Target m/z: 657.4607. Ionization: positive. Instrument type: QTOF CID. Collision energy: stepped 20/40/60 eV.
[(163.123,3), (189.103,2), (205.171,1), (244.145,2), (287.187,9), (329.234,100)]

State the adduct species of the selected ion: [2M+H]+. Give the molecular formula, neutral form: C19H28N4O. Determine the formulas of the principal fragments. 329.234 C19H29N4O+, 287.187 C16H23N4O+, 163.123 C10H15N2+. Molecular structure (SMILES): C1CN(c2ccc(C(=O)NCC(C)(C)C#N)cc2)CCN1C(C)C.
